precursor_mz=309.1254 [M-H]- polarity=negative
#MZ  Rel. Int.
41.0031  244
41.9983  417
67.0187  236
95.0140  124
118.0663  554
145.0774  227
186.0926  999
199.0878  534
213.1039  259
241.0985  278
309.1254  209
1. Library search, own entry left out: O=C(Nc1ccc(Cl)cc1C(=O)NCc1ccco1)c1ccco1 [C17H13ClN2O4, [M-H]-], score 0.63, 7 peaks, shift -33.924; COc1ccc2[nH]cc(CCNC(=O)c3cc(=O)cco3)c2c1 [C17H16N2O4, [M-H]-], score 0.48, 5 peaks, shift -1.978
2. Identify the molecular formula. C18H18N2O3
3. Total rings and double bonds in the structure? 11
4. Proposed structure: O=C(Nc1ccc2c(c1)CN(C(=O)c1ccco1)CC2)C1CC1
5. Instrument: Orbitrap ID-X
6. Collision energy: NCE 60%
